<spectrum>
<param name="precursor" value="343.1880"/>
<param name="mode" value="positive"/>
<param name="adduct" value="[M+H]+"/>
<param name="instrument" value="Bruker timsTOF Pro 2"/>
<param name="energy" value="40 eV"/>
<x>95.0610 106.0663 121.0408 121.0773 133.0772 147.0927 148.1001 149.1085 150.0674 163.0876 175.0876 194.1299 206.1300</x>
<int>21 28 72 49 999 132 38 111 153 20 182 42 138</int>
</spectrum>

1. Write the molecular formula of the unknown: C17H22N6O2
2. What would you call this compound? 6-methyl-N-{[(2S,3R)-1-methyl-2-(1-methyl-1H-pyrazol-4-yl)-6-oxopiperidin-3-yl]methyl}pyridazine-3-carboxamide
3. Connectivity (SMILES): Cc1ccc(C(=O)NCC2CCC(=O)N(C)C2c2cnn(C)c2)nn1
